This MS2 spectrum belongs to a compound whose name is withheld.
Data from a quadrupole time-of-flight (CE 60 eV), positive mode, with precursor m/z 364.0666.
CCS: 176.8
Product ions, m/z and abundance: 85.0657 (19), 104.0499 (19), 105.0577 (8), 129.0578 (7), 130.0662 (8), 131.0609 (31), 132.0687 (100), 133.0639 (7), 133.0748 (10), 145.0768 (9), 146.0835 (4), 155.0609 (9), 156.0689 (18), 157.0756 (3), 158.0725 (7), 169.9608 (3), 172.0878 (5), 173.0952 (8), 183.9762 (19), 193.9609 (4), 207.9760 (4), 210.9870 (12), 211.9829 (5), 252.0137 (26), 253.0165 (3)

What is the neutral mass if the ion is [M+H]+? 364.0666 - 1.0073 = 363.0593 Da.
The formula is C16H18BrN3O2 (+3.0 ppm, RDBE 9).
Main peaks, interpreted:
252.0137 C10H11BrN3+, loss of C6H8O2
172.0878 C10H10N3+, loss of C6H9BrO2
158.0725 C9H8N3+, loss of C7H11BrO2
156.0689 C10H8N2+, loss of C6H11BrNO2
155.0609 C10H7N2+, loss of C6H12BrNO2
85.0657 C5H9O+, loss of C11H10BrN3O
Interpreted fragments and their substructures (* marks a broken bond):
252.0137 *Nc1cc(C)nn1-c1cccc(Br)c1
172.0878 *Nc1cc(C)nn1-c1cccc(*)c1
156.0689 *c1cccc(-n2nc(C)cc2*)c1
155.0609 *c1cccc(-n2nc(C)cc2*)c1
Everything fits Cc1cc(NC(=O)C2(C)CCCO2)n(-c2cccc(Br)c2)n1, a C16H18BrN3O2 molecule.
